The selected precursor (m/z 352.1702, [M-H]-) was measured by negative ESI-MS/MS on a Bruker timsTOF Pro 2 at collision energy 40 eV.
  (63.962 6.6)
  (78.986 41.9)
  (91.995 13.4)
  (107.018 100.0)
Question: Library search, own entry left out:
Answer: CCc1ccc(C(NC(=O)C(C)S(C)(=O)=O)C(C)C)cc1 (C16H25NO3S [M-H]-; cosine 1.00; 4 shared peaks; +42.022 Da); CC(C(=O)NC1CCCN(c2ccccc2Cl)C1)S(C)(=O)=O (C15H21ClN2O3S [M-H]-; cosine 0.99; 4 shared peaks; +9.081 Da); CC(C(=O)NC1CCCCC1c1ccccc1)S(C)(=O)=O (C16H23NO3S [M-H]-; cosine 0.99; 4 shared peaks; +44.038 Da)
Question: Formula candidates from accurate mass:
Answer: C17H27N3O3S (+0.5 ppm), C12H28ClN7OS (+2.9 ppm), C14H26ClF2N5O (-5.4 ppm), C13H29ClN5O2P (+7.7 ppm); 42 CHNOPSFCl formulas within 10 ppm
Question: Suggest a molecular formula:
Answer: C17H27N3O3S
Question: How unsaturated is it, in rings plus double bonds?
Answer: 6
Question: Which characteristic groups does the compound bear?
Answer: amide; sulfone; tertiary amine; aniline nitrogen; benzene ring; piperazine
Question: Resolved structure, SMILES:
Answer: CC(CN1CCN(c2ccccc2)CC1)NC(=O)C(C)S(C)(=O)=O
